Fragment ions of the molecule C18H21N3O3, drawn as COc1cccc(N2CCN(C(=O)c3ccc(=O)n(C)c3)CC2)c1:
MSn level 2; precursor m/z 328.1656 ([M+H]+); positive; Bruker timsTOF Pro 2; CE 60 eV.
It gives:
Intense, above 30% of base peak: 95.013; 108.045 [C6H6NO+]; 136.040 [C7H6NO2+] | Moderate, 5-30%: 68.050 [C4H6N+]; 79.018 [C5H3O+]; 80.050 [C5H6N+]; 84.045 [C4H6NO+]; 110.061 [C6H8NO+]; 120.045 [C7H6NO+]; 138.055 [C7H8NO2+] | Faint, below 5%: 134.060 [C8H8NO+]; 165.067 [C8H9N2O2+]
